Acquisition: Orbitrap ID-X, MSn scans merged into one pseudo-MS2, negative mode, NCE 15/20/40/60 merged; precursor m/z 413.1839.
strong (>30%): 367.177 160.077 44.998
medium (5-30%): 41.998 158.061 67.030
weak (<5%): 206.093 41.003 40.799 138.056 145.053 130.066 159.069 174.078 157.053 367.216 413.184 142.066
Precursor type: [M+HCOO]-. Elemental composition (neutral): C20H24N4O3. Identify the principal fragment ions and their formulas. 367.177 C20H23N4O3-; 160.077 C10H10NO-; 158.061 C10H8NO-; 67.030 C3H3N2-; 41.998 CNO-. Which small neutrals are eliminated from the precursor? CH2O2 (formic acid from the adduct) to 367.177. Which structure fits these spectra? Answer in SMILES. O=C1CCc2cc(CC(=O)NC3CC(Cn4cccn4)CC3O)ccc2N1.
